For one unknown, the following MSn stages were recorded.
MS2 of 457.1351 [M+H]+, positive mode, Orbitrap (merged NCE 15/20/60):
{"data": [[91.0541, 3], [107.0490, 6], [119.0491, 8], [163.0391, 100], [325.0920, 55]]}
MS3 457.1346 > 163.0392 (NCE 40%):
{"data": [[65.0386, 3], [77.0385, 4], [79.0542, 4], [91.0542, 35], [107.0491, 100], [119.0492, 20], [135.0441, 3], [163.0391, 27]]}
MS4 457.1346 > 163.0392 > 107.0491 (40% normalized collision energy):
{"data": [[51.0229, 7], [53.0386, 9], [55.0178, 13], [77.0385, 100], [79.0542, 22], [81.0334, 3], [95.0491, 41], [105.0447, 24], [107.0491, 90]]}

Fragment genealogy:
C20H25O12+ -(C11H18O9)-> C9H7O3+ -(C2O2)-> C7H7O+
Question: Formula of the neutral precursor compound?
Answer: C20H24O12
Question: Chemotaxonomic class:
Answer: Coumarin glycosides
Question: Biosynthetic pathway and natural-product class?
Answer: Shikimates and Phenylpropanoids > Coumarins
Question: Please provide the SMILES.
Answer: O=c1ccc2ccc(OC3OC(COC4OCC(O)(CO)C4O)C(O)C(O)C3O)cc2o1
Question: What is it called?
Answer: apiosylskimmin
Question: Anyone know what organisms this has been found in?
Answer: Phlojodicarpus villosus, Angelica pubescens and 1 more
